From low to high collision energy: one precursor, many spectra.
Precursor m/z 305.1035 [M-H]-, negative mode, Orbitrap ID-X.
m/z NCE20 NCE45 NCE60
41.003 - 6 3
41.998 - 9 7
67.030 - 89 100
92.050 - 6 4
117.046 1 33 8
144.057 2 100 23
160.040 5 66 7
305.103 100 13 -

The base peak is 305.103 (C17H13N4O2-) when the collision energy is low and 67.030 (C3H3N2-) when it is high.
Question: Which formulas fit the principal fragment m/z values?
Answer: 160.040 C9H6NO2-; 144.057 C8H6N3-; 67.030 C3H3N2-
Question: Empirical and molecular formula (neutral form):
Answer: C17H14N4O2
Question: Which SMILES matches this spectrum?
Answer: CC(=O)c1cccc(NC(=O)c2ccc(-n3cccn3)nc2)c1
